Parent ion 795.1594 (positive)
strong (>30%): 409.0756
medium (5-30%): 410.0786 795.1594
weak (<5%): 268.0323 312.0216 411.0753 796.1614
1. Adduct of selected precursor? [2M+Na]+
2. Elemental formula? C18H15FN4O3S
3. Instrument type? Bruker timsTOF Pro 2
4. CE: stepped 20/40/60 eV
5. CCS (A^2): 265.8
